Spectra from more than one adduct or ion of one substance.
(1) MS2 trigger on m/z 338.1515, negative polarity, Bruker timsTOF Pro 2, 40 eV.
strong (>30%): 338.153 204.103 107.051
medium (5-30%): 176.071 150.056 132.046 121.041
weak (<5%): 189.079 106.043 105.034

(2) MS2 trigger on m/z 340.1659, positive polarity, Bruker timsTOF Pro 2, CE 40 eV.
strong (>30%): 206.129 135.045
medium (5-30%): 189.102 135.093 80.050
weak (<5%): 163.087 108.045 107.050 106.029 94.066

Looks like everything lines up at 339.1588 from 338.1515 as [M-H]-, 339.1586 from 340.1659 as [M+H]+ neutral.
1. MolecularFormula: C19H21N3O3
2. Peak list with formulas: from the [M-H]- precursor, 204.103 C12H14NO2-; 150.056 C8H8NO2-; 132.046 C8H6NO-; 121.041 C6H5N2O-; 107.051 C7H7O-
3. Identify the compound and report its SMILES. Cc1ccc(C(=O)NC2CCN(C(=O)c3ccncc3)CC2)c(O)c1
4. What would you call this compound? 2-hydroxy-4-methyl-N-[1-(pyridine-4-carbonyl)piperidin-4-yl]benzamide
